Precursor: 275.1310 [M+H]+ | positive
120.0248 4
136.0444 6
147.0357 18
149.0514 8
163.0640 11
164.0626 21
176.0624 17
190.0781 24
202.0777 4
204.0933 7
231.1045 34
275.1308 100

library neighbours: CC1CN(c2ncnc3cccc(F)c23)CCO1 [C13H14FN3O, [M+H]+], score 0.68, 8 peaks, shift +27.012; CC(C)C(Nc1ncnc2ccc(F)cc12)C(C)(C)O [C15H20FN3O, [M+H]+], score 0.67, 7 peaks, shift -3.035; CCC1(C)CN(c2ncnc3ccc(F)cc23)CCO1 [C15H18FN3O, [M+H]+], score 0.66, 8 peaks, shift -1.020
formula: C14H15FN4O
groups: lactam; benzene ring; pyrimidine; aryl fluoride
smiles: c1c(F)ccc2ncnc(N3CCCNC(=O)C3C)c12
instrument: Bruker timsTOF Pro 2
collision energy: 20/40/60 eV combined
ccs: 159.7
